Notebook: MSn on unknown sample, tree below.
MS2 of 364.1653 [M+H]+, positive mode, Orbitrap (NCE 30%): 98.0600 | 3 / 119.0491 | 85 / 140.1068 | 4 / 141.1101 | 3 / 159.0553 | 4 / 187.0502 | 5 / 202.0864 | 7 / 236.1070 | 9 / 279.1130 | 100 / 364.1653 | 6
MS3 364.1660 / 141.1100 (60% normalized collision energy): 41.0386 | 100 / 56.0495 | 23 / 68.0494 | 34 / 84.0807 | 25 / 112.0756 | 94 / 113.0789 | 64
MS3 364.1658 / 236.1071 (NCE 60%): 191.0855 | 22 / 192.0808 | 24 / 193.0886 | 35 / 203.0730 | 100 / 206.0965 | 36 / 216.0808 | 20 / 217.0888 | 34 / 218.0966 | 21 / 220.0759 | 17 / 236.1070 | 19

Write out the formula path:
C21H22N3O3+, minus C5H8N2O2 gives C16H14NO+
FORMULA: C21H21N3O3
SMILES: N1CCc2ccc(NC(=O)c3ccc(CN4CCCC4=O)cc3)cc2C1=O
